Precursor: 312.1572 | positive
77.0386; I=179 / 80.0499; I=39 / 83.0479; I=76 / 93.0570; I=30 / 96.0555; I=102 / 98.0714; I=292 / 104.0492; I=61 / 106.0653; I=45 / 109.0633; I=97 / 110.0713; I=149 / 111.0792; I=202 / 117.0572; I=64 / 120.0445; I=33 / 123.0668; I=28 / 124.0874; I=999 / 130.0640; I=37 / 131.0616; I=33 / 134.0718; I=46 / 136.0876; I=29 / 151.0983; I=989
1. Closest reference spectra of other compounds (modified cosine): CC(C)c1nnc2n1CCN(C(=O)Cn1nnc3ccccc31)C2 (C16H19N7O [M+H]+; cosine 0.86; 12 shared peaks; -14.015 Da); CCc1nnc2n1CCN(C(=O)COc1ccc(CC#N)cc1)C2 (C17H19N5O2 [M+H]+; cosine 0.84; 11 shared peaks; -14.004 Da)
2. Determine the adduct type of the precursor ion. [M+H]+
3. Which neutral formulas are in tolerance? C13H26ClNO5 (-0.1 ppm), C15H17N7O (+1.5 ppm), C14H27ClFNOS (+4.3 ppm), C11H23ClFN5O2 (-8.1 ppm), C12H27ClN3O2P (-9.7 ppm); 29 CHNOPSFCl formulas within 10 ppm
4. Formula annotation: C15H17N7O
5. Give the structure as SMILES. CCc1nnc2n1CCN(C(=O)Cn1nnc3ccccc31)C2
6. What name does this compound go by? 2-(1H-1,2,3-benzotriazol-1-yl)-1-{3-ethyl-5H,6H,7H,8H-[1,2,4]triazolo[4,3-a]pyrazin-7-yl}ethan-1-one
7. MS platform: Bruker timsTOF Pro 2
8. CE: 60 eV
9. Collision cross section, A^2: 167.4
